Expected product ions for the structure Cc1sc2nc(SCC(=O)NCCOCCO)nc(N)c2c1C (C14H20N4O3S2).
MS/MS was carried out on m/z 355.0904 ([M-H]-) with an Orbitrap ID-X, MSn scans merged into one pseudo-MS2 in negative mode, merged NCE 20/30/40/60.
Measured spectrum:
(67.030 38) (72.975 14) (124.022 25) (176.028 36) (219.070 100) (224.031 22) (281.106 30) (355.088 15)
